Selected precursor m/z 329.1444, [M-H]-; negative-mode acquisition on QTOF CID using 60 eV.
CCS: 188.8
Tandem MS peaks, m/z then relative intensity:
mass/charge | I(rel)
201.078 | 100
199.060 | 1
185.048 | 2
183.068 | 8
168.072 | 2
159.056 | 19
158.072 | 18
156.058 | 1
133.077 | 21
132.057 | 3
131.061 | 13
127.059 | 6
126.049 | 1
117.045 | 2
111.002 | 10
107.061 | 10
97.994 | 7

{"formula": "C17H22N4OS", "smiles": "C1CC1c1nc(C)ncc1C(=O)Nc1nc(CC(C)(C)C)cs1", "name": "4-cyclopropyl-N-[4-(2,2-dimethylpropyl)-1,3-thiazol-2-yl]-2-methylpyrimidine-5-carboxamide"}
